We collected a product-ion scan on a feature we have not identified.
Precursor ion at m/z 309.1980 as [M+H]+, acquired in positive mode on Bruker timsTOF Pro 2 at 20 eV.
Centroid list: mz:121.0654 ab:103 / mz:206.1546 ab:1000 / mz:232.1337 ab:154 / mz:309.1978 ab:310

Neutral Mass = 308.1900
Precursor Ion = C17H26FN2O2+
Fragments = 232.1337 C14H18NO2+
Formula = C17H25FN2O2
Rdbe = 6
Groups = methoxy, urea, benzene ring, piperidine
Smiles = COc1ccccc1CC1CCN(C(=O)NCCCF)CC1
